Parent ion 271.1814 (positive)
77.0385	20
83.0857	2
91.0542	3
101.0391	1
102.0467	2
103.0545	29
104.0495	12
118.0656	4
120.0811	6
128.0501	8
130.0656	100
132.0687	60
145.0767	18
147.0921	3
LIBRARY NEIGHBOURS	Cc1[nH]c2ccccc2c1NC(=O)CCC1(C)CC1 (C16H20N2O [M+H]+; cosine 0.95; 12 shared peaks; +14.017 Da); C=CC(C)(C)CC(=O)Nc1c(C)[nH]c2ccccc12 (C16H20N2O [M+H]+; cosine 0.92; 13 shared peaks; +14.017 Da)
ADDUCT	[M+H]+
NEUTRAL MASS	270.1732
FORMULA	C17H22N2O
PRECURSOR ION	C17H23N2O+
FRAGMENTS	145.0767 C9H9N2+; 132.0687 C8H8N2+; 130.0656 C9H8N+; 104.0495 C7H6N+; 77.0385 C6H5+
DIAGNOSTIC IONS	77.0385 = phenyl
RDBE	8
SMILES	CC(C)(CC=C)CC(=O)Nc1c(C)[nH]c2ccccc12
INSTRUMENT	Bruker timsTOF Pro 2
COLLISION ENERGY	60 eV
CCS	165.8
